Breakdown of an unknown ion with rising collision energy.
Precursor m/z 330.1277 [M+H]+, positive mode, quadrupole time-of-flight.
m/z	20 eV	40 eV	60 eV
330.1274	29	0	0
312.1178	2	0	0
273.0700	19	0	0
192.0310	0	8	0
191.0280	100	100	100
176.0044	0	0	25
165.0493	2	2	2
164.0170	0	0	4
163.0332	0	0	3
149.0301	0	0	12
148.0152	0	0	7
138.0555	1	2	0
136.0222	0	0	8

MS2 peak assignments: 273.0700 C14H13N2O2S+; 191.0280 C9H7N2OS+; 176.0044 C8H4N2OS+. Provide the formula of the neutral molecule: C17H19N3O2S. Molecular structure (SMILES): Cn1c(=NC(=O)C2(C(=O)NC3CC3)CCC2)sc2ccccc21.
